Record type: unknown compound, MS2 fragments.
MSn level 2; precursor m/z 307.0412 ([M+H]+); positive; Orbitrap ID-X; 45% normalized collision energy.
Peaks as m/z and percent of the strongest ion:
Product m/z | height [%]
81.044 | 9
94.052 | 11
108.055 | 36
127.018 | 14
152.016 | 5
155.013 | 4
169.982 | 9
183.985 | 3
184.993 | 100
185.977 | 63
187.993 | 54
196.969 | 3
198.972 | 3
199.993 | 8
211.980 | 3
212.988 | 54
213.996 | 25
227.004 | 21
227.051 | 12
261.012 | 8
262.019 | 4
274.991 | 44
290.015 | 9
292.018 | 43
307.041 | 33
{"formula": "C13H11ClN4OS", "smiles": "c1ccnc(CNc2nc3c(OC)ccc(Cl)c3s2)n1"}
